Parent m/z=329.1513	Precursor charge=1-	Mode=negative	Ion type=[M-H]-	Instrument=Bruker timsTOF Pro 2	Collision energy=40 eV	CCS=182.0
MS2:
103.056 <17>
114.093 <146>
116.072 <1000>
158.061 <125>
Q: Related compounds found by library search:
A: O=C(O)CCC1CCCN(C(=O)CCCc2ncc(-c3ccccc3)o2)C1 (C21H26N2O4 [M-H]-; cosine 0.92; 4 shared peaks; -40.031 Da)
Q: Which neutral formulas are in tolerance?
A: C18H22N2O4 (+1.9 ppm), C16H24F2N2OS (+2.5 ppm), C9H27N6O3PS (-5.2 ppm), C13H20F2N6O2 (-9.1 ppm); 47 CHNOPSFCl formulas within 10 ppm
Q: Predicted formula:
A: C18H22N2O4
Q: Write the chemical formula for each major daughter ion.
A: 158.061 C10H8NO-; 116.072 C5H10NO2-; 114.093 C6H12NO-
Q: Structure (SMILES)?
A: CC(C)C(NC(=O)CCCc1ncc(-c2ccccc2)o1)C(=O)O
